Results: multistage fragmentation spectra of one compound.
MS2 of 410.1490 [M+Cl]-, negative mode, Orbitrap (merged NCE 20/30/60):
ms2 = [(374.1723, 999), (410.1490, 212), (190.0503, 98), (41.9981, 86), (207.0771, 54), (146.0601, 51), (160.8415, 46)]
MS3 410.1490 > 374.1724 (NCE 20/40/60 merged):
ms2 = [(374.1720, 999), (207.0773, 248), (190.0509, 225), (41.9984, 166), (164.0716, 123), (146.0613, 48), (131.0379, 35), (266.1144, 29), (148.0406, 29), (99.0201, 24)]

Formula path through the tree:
C19H25ClN3O5- -(ClH)-> C19H24N3O5-
{"formula": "C19H25N3O5", "smiles": "COc1cccc(C(=O)NCC(=O)NC2CCC(=O)NC2C2CCCO2)c1"}
